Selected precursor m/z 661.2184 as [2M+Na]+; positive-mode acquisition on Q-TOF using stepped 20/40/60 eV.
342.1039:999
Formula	C13H16F3N3O3
